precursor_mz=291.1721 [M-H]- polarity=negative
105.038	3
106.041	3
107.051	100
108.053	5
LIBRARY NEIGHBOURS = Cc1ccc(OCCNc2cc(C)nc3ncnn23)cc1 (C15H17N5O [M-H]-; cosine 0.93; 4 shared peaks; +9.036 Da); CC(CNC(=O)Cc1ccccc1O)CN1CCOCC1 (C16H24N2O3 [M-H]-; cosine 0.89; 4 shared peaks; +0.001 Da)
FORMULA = C16H24N2O3
PRECURSOR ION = C16H23N2O3-
FRAGMENTS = 107.051 C7H7O-
SMILES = Cc1ccc(OCCCC(=O)NCC(C)(C)C(N)=O)cc1
INSTRUMENT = Bruker timsTOF Pro 2
COLLISION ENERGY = 40 eV
CCS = 179.1
